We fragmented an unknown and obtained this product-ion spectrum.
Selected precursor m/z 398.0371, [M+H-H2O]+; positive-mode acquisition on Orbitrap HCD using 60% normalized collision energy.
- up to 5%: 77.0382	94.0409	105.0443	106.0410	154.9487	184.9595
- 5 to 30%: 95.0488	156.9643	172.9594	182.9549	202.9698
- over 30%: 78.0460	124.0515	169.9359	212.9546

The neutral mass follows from [M+H-H2O]+ as 398.0371 + 17.0033 = 415.0404 Da.
Elemental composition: C20H18BrNO4, -3.7 ppm, RDBE 12.
Given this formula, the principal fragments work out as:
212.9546 C8H6BrO2+, loss of C12H11NO
172.9594 C6H6BrO+, loss of C14H11NO2
169.9359 C6H3BrO+, loss of C14H14NO2
156.9643 C6H6Br+, loss of C14H11NO3
78.0460 C6H6+, loss of C14H11BrNO3
Solution: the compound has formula C20H18BrNO4 and SMILES COc1ccc(Br)c(C(=O)NCC(O)c2ccc(-c3ccco3)cc2)c1.
